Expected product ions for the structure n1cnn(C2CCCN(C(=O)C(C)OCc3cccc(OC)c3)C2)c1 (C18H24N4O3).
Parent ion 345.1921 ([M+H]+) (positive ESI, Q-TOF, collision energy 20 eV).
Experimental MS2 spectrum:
(84.0809 13); (121.0652 88); (156.1026 47); (190.0985 5); (276.1600 5); (345.1924 100)
